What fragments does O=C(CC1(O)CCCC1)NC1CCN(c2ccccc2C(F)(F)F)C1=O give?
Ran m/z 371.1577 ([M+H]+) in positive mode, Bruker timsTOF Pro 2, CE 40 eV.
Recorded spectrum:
79.0553 35
81.0711 183 C6H9+
109.0660 188
154.0470 229
174.0531 999 C8H7F3N+
205.0778 205
208.0576 140
225.0839 258 C11H11F2N2O+
227.0792 29 C11H10F3N2+
228.0636 74 C11H9F3NO+
229.0708 59 C11H10F3NO+
245.0910 313 C13H13N2O3+
251.0629 30 C12H9F2N2O2+
